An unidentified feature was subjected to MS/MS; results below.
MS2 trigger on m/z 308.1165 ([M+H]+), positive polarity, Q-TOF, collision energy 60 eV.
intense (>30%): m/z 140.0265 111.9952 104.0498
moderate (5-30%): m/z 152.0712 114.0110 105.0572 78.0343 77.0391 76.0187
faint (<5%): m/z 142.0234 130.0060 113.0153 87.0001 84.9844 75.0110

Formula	C15H18ClN3O2
Smiles	CC(NC(=O)c1cc(C(C)(C)C)on1)c1ccc(Cl)cn1
